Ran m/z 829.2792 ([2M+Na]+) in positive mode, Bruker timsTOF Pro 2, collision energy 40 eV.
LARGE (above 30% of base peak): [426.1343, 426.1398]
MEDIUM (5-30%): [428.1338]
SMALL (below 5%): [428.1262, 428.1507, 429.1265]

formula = C22H21N5OS
precursor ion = C44H42N10NaO2S2+
